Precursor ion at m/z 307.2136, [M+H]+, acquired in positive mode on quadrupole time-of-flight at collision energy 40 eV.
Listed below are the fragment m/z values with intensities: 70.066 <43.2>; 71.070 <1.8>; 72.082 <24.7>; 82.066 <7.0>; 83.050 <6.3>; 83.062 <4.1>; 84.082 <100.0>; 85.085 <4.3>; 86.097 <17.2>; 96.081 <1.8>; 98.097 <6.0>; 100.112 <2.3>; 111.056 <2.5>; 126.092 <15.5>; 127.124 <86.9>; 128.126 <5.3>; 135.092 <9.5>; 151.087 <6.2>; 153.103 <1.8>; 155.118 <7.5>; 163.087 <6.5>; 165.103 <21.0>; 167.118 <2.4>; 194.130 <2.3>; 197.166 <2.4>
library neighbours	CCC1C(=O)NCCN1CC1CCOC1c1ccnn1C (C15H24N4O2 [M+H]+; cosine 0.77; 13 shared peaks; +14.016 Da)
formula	C16H26N4O2
smiles	CCN1CCCN(CC2CCOC2c2nccn2C)CC1=O
